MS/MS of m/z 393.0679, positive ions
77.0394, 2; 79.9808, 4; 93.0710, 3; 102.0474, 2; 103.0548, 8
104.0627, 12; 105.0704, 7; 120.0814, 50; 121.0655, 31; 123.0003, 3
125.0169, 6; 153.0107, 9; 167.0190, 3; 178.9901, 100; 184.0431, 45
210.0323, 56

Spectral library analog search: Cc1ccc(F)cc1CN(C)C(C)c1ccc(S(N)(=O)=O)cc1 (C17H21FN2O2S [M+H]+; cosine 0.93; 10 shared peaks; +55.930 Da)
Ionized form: [M+H]+
Mass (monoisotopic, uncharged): 392.0598
Give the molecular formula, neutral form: C18H17ClN2O4S
Which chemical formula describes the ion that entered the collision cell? C18H18ClN2O4S+
Which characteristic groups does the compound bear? amide, sulfonamide, benzene ring, furan, aryl chloride
Candidate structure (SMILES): C(C)(c1ccc(S(N)(=O)=O)cc1)N(C)C(=O)c1cc2cc(Cl)ccc2o1
MS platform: Bruker timsTOF Pro 2
Which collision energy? 40 eV
Collision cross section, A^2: 198.1
